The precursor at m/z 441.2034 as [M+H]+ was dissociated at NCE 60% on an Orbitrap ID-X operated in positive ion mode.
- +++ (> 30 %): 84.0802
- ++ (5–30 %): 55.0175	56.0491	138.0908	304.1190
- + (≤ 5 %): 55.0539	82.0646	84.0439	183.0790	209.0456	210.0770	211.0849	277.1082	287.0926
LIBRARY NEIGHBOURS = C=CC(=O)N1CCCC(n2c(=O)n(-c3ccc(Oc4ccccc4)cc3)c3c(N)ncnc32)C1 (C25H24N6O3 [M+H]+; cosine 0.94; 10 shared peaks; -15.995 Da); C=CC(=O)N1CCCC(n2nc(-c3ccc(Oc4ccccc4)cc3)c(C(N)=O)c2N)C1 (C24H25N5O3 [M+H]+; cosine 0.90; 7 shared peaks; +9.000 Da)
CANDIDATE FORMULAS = C25H24N6O2 (+0.1 ppm), C23H37O2PS2 (-2.6 ppm), C13H32F3N6O3PS (+3.4 ppm); 84 CHNOPSFCl formulas within 5 ppm
FORMULA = C25H24N6O2
DIAGNOSTIC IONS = 84.0802 = tetrahydropyridinium (piperidine type)
CLASS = Benzene and substituted derivatives / Diphenylethers
SMILES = C=CC(=O)N1CCCC(n2nc(-c3ccc(Oc4ccccc4)cc3)c3c(N)ncnc32)C1
NAME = Ibrutinib
